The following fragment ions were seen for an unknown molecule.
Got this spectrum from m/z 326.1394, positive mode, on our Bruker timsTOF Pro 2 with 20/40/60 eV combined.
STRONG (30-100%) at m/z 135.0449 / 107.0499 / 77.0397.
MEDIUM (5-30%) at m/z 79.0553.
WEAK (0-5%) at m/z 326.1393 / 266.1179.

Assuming [M+H]+, subtracting the adduct gives 326.1394 - 1.0073 = 325.1321 Da for the neutral.
44 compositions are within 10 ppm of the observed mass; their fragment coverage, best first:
C12H19N7O2S +0.1 ppm, 100%
C16H20FNO5 -1.3 ppm, 100%
C19H19NO4 +2.2 ppm, 100%
C9H17F2N7O4 +3.4 ppm, 100%
Rather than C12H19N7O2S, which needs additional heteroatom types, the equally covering C19H19NO4 is selected (+2.2 ppm, RDBE 11).
Key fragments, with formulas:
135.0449 C8H7O2+, loss of C11H13NO2
107.0499 C7H7O+, loss of C12H13NO3
79.0553 C6H7+, loss of C13H13NO4
77.0397 C6H5+, loss of C13H15NO4; phenyl
Which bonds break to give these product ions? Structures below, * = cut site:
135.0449 *C(=O)c1ccoc1C1CC1
107.0499 *c1ccoc1C1CC1
79.0553 *c1ccccc1*
77.0397 *c1ccccc1*
Solution: methyl 1-(2-cyclopropylfuran-3-carbonyl)-1,2,3,4-tetrahydroquinoline-4-carboxylate (C19H19NO4), SMILES c1(C2CC2)occc1C(=O)N1CCC(C(=O)OC)c2ccccc21.
